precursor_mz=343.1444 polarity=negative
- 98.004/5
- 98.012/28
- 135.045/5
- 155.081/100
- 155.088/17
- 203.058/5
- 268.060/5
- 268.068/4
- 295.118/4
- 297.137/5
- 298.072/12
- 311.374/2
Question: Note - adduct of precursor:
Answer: [M+HCOO]-
Question: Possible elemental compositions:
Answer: C13H22N4O2S (-0.5 ppm), C8H23ClN8S (+2.4 ppm), C13H19FN4O3 (+7.0 ppm), C9H18N10S (+8.5 ppm), C9H22N4O7 (-8.9 ppm); 27 CHNOPSFCl formulas within 10 ppm
Question: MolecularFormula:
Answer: C13H22N4O2S
Question: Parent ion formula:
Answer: C14H23N4O4S-
Question: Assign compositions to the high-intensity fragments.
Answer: 297.137 C13H21N4O2S-, 155.081 C7H11N2O2-, 98.012 C3H2N2O2-
Question: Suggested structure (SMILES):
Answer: c1nc(C)sc1CN(C)C(=O)C(NC(N)=O)C(C)(C)C
Question: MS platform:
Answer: Bruker timsTOF Pro 2
Question: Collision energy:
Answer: 20/40/60 eV combined
Question: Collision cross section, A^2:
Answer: 180.1
